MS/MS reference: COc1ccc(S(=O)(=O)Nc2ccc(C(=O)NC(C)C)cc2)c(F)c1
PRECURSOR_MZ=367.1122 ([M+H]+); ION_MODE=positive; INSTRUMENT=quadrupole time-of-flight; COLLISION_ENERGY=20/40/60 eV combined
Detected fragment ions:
> 30 %: 308.0387, 367.1132 | 5–30 %: 91.0419, 92.0495, 93.0575, 107.0609, 119.0370, 125.0402, 136.0635, 141.0352, 178.1103, 189.0019, 325.0656 | ≤ 5 %: 95.0294, 135.0557, 173.0071
